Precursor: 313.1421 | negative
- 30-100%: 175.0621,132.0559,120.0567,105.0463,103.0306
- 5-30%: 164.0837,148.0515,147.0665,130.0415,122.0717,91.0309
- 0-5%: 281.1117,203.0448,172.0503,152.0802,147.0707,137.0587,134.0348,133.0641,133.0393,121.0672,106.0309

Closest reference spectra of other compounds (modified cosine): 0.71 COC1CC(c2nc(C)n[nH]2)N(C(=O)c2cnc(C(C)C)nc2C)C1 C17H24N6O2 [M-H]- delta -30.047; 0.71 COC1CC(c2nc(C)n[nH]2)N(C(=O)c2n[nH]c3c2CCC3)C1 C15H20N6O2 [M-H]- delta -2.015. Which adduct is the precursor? [M-H]-. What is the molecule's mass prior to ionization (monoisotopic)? 314.1491. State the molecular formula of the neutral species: C15H18N6O2. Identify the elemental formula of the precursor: C15H17N6O2-. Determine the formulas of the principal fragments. 120.0567 C6H6N3-, 105.0463 C6H5N2-, 103.0306 C6H3N2-. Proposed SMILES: COC1CC(c2nc(C)n[nH]2)N(C(=O)c2cc(C#N)cn2C)C1. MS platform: Bruker timsTOF Pro 2. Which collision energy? 40 eV. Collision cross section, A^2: 174.5.
